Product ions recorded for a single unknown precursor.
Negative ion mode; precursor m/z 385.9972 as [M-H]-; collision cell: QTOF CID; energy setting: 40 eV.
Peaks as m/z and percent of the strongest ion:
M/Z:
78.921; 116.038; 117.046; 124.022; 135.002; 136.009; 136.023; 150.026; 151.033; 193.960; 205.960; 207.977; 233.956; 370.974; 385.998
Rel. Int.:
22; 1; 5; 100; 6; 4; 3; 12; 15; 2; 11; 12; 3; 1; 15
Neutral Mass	387.0041
Formula	C17H14BrN3OS
Rdbe	12
Groups	amide, nitrile, benzene ring, indole, thiophene, aryl bromide
Smiles	CCc1cc(C#N)c(NC(=O)Cc2c[nH]c3cc(Br)ccc23)s1
